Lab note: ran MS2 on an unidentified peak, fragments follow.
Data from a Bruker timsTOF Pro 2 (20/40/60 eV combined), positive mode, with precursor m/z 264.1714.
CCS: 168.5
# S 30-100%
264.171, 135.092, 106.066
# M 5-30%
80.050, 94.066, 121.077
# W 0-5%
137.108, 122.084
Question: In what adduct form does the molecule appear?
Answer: [M+H]+
Question: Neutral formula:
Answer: C14H21N3O2
Question: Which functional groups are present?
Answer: urea; pyridine
Question: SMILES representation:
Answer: CC(c1ccncc1)N(C)C(=O)NC1CCOCC1
